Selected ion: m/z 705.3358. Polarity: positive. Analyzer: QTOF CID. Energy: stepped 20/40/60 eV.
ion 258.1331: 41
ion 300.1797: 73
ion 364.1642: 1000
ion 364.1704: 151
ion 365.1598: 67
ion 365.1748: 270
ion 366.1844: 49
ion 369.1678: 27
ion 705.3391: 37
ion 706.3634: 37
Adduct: [2M+Na]+. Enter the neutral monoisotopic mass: 341.1739. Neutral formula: C19H23N3O3. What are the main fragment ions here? 364.1642 C19H23N3NaO3+.
